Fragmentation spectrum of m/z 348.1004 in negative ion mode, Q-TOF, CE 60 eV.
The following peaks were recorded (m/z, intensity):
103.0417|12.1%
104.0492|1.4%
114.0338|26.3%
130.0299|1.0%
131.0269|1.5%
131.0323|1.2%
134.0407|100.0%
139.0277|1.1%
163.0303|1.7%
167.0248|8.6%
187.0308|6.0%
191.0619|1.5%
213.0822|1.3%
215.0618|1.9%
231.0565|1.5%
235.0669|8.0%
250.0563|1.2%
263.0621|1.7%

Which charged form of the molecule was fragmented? [M-H]-
Top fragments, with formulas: 187.0308 C10H4FN2O-; 167.0248 C10H3N2O-
Annotation, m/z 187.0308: C10H4FN2O-
From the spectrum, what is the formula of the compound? C17H12FN7O
Degree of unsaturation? 15
Structure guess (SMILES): O=C(Nc1ccc(-c2nnn[nH]2)cc1)c1cc(F)ccc1-n1cccn1
